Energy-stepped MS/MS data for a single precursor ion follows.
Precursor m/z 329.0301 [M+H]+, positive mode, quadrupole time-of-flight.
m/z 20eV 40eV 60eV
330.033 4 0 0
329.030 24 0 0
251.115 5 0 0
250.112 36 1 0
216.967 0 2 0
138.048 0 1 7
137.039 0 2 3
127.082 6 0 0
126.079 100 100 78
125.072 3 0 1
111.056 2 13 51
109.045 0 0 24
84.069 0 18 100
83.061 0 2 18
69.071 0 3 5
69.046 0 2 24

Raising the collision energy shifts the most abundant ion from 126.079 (C6H10N2O+) to 84.069 (C4H8N2+).
- Neutral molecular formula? C13H14BrFN2O2
- Top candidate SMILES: CC(C)c1nnc(COc2c(C)cc(F)cc2Br)o1
- Common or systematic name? 2-[(2-bromo-4-fluoro-6-methylphenoxy)methyl]-5-(propan-2-yl)-1,3,4-oxadiazole
